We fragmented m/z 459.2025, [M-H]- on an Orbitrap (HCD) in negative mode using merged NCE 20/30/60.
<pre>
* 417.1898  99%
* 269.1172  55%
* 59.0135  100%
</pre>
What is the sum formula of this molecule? C25H32O8. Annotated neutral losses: C2H2O (ketene) to 417.1898. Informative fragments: 59.0135 = acetate or sugar cross-ring ion. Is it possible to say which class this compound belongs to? Lipids and lipid-like molecules > Prenol lipids > Diterpenoids. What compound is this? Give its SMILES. COC(=O)C1(C)CCC(OC(C)=O)C2(C)c3c(O)cc(C(C)C)cc3C(=O)C(OC(C)=O)C12.
